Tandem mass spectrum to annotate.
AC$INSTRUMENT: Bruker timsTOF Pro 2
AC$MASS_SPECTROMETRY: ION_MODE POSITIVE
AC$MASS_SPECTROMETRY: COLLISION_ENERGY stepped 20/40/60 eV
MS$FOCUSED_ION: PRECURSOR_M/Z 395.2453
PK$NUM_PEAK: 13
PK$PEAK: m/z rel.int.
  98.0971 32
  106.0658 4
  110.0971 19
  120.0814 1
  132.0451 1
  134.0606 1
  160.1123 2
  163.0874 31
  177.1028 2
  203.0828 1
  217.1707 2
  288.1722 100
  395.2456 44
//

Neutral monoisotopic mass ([M+H]+): 395.2453 - 1.0073 = 394.2380 Da
How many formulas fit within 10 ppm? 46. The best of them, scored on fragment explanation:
C20H31FN4O3 0.0 ppm, 100%
C21H35N2O3P -1.3 ppm, 100%
C23H30N4O2 +2.9 ppm, 100%
C18H31ClN8 +5.1 ppm, 100%
C20H34N4O2S -5.6 ppm, 100%
Coverage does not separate C23H30N4O2 from C18H31ClN8; the formula is C23H30N4O2 (+2.9 ppm, RDBE 11).
Main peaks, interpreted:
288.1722 C16H22N3O2+, loss of C7H9N
163.0874 C9H11N2O+, loss of C14H20N2O
110.0971 C7H12N+, loss of C16H19N3O2
106.0658 C7H8N+, loss of C16H23N3O2
98.0971 C6H12N+, loss of C17H19N3O2
Q: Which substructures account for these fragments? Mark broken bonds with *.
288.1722 *C1CCN(C(C)C(=O)Nc2cccc(C(=O)NC)c2)CC1
110.0971 *C1CCN(C(*)C)CC1
106.0658 *N(C)c1ccccc1
Match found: C23H30N4O2 / CNC(=O)c1cccc(NC(=O)C(C)N2CCC(N(C)c3ccccc3)CC2)c1
